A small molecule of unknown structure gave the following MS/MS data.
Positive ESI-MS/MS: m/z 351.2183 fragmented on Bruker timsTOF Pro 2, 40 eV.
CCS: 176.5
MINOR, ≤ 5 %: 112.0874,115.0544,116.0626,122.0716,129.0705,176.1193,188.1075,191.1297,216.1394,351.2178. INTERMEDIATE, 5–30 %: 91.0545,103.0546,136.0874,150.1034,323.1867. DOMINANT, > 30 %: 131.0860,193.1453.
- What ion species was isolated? [M+H]+
- Monoisotopic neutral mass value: 350.2107
- Annotated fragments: 323.1867 C19H23N4O+, 193.1453 C10H17N4+, 150.1034 C8H12N3+, 136.0874 C7H10N3+, 131.0860 C10H11+, 129.0705 C10H9+, 103.0546 C8H7+, 91.0545 C7H7+
- The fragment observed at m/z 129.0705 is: C10H9+
- Suggest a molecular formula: C21H26N4O
- Double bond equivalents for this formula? 11
- Assigned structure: Cc1ccc(N2CCCN(C(=O)C3(c4ccccc4)CCC3)CC2)nn1
- Name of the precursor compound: 1-(6-methylpyridazin-3-yl)-4-(1-phenylcyclobutanecarbonyl)-1,4-diazepane
